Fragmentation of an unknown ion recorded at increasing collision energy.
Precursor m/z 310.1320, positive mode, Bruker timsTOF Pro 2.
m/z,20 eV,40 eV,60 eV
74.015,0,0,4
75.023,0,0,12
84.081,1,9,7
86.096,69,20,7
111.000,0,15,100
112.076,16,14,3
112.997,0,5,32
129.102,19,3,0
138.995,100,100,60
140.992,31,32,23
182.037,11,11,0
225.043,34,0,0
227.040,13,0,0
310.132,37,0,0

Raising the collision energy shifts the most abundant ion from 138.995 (C7H4ClO+) to 111.000 (C6H4Cl+).
Adduct	[M+NH4]+
Formula	C15H17ClN2O2
Smiles	CCOc1cc(Cl)ccc1NC(=O)C1(C#N)CCCC1
